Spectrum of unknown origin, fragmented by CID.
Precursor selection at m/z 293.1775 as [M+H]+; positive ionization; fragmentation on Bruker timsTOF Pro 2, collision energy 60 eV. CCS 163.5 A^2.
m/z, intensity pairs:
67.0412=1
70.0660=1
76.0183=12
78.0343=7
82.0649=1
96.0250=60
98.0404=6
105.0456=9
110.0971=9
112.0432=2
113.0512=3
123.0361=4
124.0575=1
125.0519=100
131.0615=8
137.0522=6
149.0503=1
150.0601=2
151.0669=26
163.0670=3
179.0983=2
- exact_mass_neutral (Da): 292.1699
- Deduce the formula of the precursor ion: C15H22FN4O+
- Peak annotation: 151.0669 C8H8FN2+; 125.0519 C6H6FN2+; 110.0971 C7H12N+; 96.0250 C5H3FN+; 76.0183 C5H2N+
- Calculated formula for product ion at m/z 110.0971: C7H12N+
- Going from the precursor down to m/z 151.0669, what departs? C7H14N2O
- Determine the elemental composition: C15H21FN4O
- What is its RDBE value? 7
- Functional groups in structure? amide; tertiary amine; aniline nitrogen; pyridine; piperidine; pyrrolidine; aryl fluoride
- Predicted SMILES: NC(=O)C1CCCN1C1CCN(c2ncccc2F)CC1
